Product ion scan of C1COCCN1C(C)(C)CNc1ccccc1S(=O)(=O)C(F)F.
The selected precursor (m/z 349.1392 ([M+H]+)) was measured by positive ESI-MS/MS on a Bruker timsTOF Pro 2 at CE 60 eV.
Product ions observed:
pk 152.017 10
pk 146.097 27
pk 142.123 8
pk 136.022 6
pk 132.081 100
pk 131.074 9
pk 130.066 8
pk 124.022 8
pk 117.058 28
pk 115.055 8
pk 104.050 23
pk 88.077 11
